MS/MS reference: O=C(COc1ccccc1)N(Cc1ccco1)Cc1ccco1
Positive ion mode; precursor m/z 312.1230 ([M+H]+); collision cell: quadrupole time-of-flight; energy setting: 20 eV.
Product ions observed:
- abundant (over 30%): 81.034 [C5H5O+]
- less abundant (5 to 30%): 107.050 [C7H7O+],161.060 [C10H9O2+],164.071 [C9H10NO2+],176.071 [C10H10NO2+]
- low abundance (up to 5%): 148.077 [C9H10NO+],244.097 [C14H14NO3+],312.124 [C18H18NO4+]
